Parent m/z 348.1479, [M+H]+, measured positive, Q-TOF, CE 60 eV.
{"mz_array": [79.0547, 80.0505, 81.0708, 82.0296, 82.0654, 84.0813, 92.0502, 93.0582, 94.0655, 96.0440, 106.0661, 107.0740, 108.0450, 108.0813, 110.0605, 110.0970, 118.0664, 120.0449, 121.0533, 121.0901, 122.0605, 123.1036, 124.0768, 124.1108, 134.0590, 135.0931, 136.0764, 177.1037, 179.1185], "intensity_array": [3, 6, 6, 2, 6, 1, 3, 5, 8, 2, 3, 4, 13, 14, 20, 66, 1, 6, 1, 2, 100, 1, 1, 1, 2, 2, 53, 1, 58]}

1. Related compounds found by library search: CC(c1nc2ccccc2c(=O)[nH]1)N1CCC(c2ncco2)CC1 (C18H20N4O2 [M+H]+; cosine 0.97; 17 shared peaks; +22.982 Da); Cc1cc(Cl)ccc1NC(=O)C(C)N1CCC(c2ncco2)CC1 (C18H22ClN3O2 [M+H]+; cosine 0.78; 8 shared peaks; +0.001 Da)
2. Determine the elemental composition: C18H22ClN3O2
3. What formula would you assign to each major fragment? 179.1185 C10H15N2O+, 122.0605 C7H8NO+, 110.0970 C7H12N+
4. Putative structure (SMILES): Cc1c(Cl)cccc1NC(=O)C(C)N1CCC(c2ncco2)CC1
5. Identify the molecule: N-(3-chloro-2-methylphenyl)-2-[4-(1,3-oxazol-2-yl)piperidin-1-yl]propanamide
